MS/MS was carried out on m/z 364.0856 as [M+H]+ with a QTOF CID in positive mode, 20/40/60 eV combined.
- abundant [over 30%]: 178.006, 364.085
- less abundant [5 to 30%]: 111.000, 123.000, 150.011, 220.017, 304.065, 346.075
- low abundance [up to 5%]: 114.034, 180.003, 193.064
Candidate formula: C20H14ClN3O2. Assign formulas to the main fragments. 346.075 C20H13ClN3O+, 304.065 C18H11ClN3+, 220.017 C11H7ClNO2+, 178.006 C9H5ClNO+, 150.011 C8H5ClN+. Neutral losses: H2O (water) to 346.075. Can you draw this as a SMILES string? Cc1onc(-c2ccccc2Cl)c1C(=O)Nc1cccc2cccnc12.
